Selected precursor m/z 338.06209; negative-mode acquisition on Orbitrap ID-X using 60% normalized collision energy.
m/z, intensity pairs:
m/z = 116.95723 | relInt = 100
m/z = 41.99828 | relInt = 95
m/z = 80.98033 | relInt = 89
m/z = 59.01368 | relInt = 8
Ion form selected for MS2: [M-H]-. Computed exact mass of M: 339.0696. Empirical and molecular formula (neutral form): C16H18ClNO3S. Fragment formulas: 116.95723 C4H2ClS-, 80.98033 C4HS-, 41.99828 CNO-. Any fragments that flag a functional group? 41.99828 = cyanate. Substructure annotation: amide; alcohol; benzene ring; thiophene; aryl chloride. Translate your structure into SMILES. Cc1ccc(C(CNC(=O)c2ccc(Cl)s2)OCCO)cc1.
